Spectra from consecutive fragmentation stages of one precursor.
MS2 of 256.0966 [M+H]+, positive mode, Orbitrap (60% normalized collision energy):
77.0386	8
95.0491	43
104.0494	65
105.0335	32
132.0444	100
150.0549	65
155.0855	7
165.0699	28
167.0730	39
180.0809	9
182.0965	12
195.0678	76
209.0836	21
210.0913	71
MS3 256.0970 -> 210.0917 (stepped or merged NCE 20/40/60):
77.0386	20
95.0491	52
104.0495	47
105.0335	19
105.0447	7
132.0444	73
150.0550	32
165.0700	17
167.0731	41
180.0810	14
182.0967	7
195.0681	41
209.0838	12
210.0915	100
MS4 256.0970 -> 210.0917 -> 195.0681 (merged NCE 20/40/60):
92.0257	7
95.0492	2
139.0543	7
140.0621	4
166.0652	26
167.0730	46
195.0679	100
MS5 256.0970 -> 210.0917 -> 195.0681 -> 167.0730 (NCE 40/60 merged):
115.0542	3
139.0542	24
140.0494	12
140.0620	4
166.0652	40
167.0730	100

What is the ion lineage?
C15H14NO3+ -(CH2O2)-> C14H12NO+ -(CH3)-> C13H9NO+ -(CO)-> C12H9N+
Formula: C15H13NO3
Class: Benzophenones
Name: Amfenac
Smiles: Nc1c(CC(=O)O)cccc1C(=O)c1ccccc1
